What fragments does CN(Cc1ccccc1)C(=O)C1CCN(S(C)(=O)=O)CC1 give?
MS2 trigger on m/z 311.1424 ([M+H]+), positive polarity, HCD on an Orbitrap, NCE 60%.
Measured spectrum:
91.0538 <100>
84.0804 <11>
82.0647 <5>
148.0421 <5>
108.0109 <3>
162.0582 <3>
65.0382 <2>
